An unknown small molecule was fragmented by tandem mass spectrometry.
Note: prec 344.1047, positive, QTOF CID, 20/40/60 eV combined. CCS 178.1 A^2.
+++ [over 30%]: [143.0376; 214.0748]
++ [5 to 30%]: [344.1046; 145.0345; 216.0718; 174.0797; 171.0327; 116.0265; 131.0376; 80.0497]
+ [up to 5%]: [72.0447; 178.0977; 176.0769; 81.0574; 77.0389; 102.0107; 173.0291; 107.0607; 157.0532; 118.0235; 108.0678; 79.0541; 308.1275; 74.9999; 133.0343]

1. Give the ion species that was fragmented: [M+H]+
2. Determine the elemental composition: C14H19Cl2N5O
3. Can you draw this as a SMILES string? Cc1nn(CCNC(=O)Cn2nc(C)c(Cl)c2C)c(C)c1Cl
